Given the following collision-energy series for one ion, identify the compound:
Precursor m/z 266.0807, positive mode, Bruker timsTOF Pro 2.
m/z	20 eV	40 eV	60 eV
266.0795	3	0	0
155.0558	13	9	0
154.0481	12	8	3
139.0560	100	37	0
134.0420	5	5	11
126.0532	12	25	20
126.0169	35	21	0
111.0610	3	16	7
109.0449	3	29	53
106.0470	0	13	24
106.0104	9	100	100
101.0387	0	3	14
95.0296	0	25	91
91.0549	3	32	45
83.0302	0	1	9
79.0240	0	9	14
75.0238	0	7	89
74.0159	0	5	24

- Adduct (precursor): [M+H]+
- From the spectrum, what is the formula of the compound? C11H11F4NO2
- Give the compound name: 2-(2-fluorophenoxy)-N-(2,2,2-trifluoroethyl)propanamide
- Write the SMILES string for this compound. CC(Oc1ccccc1F)C(=O)NCC(F)(F)F
